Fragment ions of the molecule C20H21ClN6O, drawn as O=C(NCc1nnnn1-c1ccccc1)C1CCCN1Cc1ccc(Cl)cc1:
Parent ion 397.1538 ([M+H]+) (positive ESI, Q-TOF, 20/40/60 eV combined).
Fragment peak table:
DOMINANT [>30%]:
125.0160,194.0740
INTERMEDIATE [5-30%]:
397.1549,251.0951
MINOR [<5%]:
89.0391
CCS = 191.4
